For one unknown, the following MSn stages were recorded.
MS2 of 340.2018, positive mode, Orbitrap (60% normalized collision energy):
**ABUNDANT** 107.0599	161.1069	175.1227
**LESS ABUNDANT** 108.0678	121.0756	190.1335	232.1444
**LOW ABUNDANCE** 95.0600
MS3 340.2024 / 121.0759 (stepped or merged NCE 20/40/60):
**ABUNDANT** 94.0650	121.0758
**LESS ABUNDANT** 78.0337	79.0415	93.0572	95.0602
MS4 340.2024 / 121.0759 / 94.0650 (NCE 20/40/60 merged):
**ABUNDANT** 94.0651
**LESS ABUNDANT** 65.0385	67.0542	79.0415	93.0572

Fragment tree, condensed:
C20H26N3O2+, minus C13H17NO2 gives C7H9N2+, minus CHN gives C6H8N+
Q: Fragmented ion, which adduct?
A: [M+H]+
Q: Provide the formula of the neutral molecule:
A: C20H25N3O2
Q: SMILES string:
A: c1(C)ccccc1OCC(=O)NCC1CCN(c2ccncc2)CC1
